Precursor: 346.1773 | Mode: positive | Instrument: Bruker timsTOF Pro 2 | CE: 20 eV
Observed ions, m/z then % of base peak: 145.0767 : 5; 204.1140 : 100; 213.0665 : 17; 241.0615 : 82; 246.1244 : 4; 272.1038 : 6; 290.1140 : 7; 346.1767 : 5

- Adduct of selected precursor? [M+H]+
- Computed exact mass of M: 345.1689
- Annotation, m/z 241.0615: C13H9N2O3+
- Composition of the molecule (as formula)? C18H23N3O4
- Functional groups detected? carboxylic acid, amide, benzene ring, indole
- Identify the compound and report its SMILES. CNC(=O)Cn1ccc2ccc(NC(=O)C(C(=O)O)C(C)(C)C)cc21
